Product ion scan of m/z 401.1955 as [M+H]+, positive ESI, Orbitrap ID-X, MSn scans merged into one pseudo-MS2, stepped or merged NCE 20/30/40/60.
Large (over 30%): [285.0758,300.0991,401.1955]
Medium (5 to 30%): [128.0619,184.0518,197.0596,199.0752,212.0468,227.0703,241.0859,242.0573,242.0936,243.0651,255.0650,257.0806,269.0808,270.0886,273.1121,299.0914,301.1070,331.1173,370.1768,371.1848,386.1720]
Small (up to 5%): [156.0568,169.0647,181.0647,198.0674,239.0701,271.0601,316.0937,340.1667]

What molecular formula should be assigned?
C23H28O6
Write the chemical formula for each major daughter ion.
331.1173 C18H19O6+; 300.0991 C17H16O5+; 285.0758 C16H13O5+
Identify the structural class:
Phenylpropanoids and polyketides > Tannins > Hydrolyzable tannins
NP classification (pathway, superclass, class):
Shikimates and Phenylpropanoids; Lignans; Dibenzocyclooctadienes lignans
Compound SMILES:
COc1cc2c(c(OC)c1OC)-c1c(cc3c(c1OC)OCO3)CC(C)C(C)C2
Name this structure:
Schisandrin B
Which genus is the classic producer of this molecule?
Schisandra
